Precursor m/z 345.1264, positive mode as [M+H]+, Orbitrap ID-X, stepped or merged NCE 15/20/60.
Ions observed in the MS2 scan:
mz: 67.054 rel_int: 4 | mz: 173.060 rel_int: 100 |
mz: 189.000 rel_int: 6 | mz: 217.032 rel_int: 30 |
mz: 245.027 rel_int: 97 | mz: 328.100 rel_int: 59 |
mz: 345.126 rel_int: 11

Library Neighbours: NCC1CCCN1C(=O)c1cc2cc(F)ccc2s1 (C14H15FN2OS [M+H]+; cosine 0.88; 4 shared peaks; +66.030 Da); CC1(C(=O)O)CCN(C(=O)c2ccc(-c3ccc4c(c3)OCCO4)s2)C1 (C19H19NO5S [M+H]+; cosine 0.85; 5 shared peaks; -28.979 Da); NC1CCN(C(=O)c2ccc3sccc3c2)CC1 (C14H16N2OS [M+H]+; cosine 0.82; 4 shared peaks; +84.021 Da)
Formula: C18H20N2O3S
Precursor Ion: C18H21N2O3S+
Fragments: 328.100 C18H18NO3S+, 245.027 C13H9O3S+, 217.032 C12H9O2S+
Groups: amide, primary amine, benzene ring, thiophene
Smiles: NC(CNC(=O)c1ccc(-c2ccc3c(c2)OCCO3)s1)C1CC1
